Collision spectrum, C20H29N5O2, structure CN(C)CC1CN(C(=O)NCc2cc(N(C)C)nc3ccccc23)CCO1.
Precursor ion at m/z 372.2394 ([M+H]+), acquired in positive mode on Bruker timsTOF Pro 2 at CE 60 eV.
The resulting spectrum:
140.051,38
143.073,43
144.080,39
155.061,50
157.089,72
170.086,36
171.093,54
183.056,38
184.063,299
185.071,240
186.115,355
200.119,124
212.083,79
213.090,201
226.098,62
228.114,1000
CCS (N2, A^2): 184.1
